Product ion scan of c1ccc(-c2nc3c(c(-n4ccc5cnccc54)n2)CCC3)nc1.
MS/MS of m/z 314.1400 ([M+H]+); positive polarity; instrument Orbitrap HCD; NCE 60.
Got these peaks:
196.0871[100%] <C12H10N3+>|96.0444[54%]|314.1404[48%] <C19H16N5+>|210.1029[26%]|169.0764[16%]|156.0683[13%]|105.0448[11%]|78.0339[10%] <C5H4N+>
